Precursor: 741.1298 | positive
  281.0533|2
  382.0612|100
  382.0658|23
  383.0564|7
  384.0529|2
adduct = [2M+Na]+
formula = C15H13F4N3OS
instrument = Bruker timsTOF Pro 2
collision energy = 20 eV
ccs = 248.7
